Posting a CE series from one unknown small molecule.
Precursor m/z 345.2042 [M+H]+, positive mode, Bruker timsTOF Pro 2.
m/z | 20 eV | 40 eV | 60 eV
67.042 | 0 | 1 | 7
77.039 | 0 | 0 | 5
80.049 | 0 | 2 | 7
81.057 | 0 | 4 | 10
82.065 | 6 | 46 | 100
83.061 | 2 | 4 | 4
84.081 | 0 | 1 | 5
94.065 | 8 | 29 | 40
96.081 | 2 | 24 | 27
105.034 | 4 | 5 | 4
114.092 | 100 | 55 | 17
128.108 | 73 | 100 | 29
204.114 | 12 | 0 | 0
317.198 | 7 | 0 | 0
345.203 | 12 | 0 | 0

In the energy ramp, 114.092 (C6H12NO+) starts as the base peak and 82.065 (C5H8N+) ends as it.
1. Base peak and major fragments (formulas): 128.108 C7H14NO+, 114.092 C6H12NO+, 96.081 C6H10N+, 94.065 C6H8N+, 82.065 C5H8N+, 81.057 C5H7N+
2. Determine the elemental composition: C17H24N6O2
3. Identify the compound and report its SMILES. COC1CC(CN(C)C(=O)Cn2nnc(-c3ccccc3)n2)N(C)C1
